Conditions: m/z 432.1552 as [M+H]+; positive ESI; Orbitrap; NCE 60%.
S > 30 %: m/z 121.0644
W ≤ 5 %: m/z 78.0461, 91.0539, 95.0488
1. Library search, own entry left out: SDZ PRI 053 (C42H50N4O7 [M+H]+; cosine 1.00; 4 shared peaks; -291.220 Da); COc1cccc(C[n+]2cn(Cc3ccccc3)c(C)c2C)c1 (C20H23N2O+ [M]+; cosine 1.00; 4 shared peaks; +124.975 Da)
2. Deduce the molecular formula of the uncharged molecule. C24H21N3O5
3. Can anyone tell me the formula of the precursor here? C24H22N3O5+
4. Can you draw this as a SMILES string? C(=O)(OC)c1ccc(Cn2c(=O)n(Cc3ccc(OC)cc3)c(=O)c3ncccc32)cc1
